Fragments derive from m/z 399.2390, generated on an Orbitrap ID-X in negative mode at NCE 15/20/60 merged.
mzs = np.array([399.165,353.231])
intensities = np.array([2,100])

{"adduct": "[M+HCOO]-", "formula": "C20H34O5", "groups": "carboxylic acid; alcohol", "smiles": "C1(C)(CCC(CO)CCO)C(C)CCC2(CO)C(C(=O)O)=CCCC21"}
